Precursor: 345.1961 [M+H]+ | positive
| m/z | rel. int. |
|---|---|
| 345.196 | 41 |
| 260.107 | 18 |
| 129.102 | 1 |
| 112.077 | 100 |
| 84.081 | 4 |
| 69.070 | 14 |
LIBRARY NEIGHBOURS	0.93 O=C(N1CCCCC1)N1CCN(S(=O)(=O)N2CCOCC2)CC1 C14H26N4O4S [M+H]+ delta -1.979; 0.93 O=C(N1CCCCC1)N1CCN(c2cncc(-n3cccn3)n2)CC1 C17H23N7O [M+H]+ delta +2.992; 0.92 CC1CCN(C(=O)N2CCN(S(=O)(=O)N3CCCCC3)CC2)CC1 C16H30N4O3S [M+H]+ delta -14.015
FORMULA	C15H28N4O3S
FRAGMENTS	260.107 C10H18N3O3S+, 112.077 C6H10NO+, 69.070 C5H9+
DIAGNOSTIC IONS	84.081 = tetrahydropyridinium (piperidine type)
SMILES	O=C(N1CCCCC1)N1CCN(S(=O)(=O)N2CCCCC2)CC1
INSTRUMENT	Bruker timsTOF Pro 2
COLLISION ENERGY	20/40/60 eV combined
CCS	177.0
